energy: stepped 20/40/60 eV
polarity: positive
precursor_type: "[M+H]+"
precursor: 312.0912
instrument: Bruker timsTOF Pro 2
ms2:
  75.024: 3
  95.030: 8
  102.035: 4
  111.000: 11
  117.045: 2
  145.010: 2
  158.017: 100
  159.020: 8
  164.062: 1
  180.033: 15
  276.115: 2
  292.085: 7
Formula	C14H15ClFN3O2
Smiles	Fc1cccc(Cl)c1NCc1noc(C2CCOCC2)n1
